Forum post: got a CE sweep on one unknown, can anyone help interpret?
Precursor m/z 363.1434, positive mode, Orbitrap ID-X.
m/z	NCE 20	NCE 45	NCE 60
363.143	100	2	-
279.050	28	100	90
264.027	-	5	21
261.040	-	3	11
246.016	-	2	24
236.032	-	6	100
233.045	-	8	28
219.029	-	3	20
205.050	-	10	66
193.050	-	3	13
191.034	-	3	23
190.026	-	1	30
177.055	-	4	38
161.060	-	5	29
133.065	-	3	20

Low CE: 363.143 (C19H23O7+) most intense. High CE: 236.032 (C11H8O6+) most intense.
ADDUCT	[M+H]+
FORMULA	C19H22O7
SMILES	CCCCCCOC(=O)c1cc(=O)c(O)c2c(O)c(O)c(OC)cc2c1
NAME	CU-CPT22
